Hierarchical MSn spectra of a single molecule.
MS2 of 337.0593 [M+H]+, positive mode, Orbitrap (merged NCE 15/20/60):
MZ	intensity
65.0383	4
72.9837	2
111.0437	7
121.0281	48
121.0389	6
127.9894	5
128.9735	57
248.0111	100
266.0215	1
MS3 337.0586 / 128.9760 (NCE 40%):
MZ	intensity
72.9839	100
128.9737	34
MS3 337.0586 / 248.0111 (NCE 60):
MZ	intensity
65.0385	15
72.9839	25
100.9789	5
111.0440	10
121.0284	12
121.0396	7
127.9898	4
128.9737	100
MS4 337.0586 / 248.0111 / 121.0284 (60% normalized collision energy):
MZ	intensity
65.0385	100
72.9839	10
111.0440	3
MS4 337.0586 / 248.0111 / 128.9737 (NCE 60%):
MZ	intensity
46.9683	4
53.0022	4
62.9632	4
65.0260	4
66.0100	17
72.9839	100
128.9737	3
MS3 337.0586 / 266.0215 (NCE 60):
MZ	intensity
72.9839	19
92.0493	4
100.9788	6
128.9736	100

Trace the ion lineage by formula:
C15H14ClN2O5+, minus C3H7NO2 gives C12H7ClNO3+, minus C7H5NO gives C5H2ClO2+
{"formula": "C15H13ClN2O5", "smiles": "O=C(O)CCNC(=O)c1ccc(NC(=O)c2ccc(Cl)o2)cc1"}
